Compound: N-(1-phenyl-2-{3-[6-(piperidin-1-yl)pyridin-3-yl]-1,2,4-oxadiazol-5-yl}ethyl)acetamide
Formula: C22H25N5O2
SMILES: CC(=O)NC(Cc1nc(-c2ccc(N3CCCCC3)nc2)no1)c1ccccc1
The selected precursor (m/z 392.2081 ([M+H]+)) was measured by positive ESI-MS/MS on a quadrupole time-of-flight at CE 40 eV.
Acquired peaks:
ProductMz: 106.0655 131.0495 188.1187 203.1296 244.1323 331.1552 333.1716
norm. int.: 18 16 10 22 21 8 100
